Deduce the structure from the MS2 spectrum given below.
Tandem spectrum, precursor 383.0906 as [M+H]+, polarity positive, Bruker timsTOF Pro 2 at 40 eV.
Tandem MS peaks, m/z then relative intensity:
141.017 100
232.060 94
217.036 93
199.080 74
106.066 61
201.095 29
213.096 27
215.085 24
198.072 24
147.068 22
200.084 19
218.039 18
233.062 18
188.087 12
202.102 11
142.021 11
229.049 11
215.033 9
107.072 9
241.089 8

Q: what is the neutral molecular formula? C17H19FN2O3S2. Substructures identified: amide; sulfonamide; thioether; benzene ring; aryl fluoride. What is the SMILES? Cc1ccc(NC(=O)CSc2ccccc2F)cc1S(=O)(=O)N(C)C.
